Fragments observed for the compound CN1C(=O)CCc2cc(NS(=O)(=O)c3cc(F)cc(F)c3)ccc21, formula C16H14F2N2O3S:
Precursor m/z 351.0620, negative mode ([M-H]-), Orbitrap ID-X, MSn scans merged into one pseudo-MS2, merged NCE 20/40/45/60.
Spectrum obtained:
peak 113.0209 100
peak 93.0146 85
peak 243.0738 82
peak 160.0642 71
peak 129.0158 55
peak 73.0083 44
peak 175.0876 42
peak 272.0765 35
peak 351.0619 35
peak 287.1000 35
peak 89.0033 29
peak 176.9826 22
